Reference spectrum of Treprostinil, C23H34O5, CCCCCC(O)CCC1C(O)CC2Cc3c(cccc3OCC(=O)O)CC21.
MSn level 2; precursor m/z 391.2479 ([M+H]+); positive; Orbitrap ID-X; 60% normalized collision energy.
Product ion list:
# big peaks, above 30% of base peak
197.0966 [C14H13O+], 145.0650 [C10H9O+], 157.0651 [C11H9O+], 67.0542 [C5H7+], 95.0856 [C7H11+], 215.0708 [C13H11O3+], 169.0651 [C12H9O+], 81.0699 [C6H9+], 203.0708 [C12H11O3+], 131.0493 [C9H7O+], 107.0492 [C7H7O+], 156.0573 [C11H8O+]
# mid-size peaks, 5-30%
55.0543 [C4H7+], 141.0701 [C11H9+], 171.0807 [C12H11O+], 129.0700 [C10H9+]
